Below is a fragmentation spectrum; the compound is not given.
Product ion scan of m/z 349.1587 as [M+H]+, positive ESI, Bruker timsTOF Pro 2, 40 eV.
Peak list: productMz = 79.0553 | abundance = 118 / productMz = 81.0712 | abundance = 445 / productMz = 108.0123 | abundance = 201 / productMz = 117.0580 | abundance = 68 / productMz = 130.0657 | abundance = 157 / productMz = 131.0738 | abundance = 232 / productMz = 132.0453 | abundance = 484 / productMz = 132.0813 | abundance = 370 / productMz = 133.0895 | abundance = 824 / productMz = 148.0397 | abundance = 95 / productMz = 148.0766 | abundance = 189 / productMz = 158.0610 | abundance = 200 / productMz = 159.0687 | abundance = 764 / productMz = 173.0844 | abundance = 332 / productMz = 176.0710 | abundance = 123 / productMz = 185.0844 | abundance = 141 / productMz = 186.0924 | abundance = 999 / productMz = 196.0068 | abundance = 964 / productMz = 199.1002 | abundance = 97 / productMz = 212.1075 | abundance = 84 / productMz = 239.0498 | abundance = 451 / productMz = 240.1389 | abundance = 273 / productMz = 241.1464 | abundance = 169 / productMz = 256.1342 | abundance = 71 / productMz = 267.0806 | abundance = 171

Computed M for [M+H]+: 349.1587 - 1.0073 = 348.1514
Formula: C18H24N2O3S, +1.9 ppm, RDBE 8 (one of 67 candidates at 10 ppm).
So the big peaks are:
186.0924 C12H12NO+, loss of C6H13NO2S
159.0687 C10H9NO+, loss of C8H16NO2S
133.0895 C9H11N+, loss of C9H14NO3S
132.0813 C9H10N+, loss of C9H15NO3S
81.0712 C6H9+, loss of C12H16N2O3S
Name: 1-(cyclohex-3-ene-1-carbonyl)-N,N-dimethyl-1,2,3,4-tetrahydroquinoline-6-sulfonamide; Formula: C18H24N2O3S; SMILES: CN(C)S(=O)(=O)c1ccc2c(c1)CCCN2C(=O)C1CC=CCC1
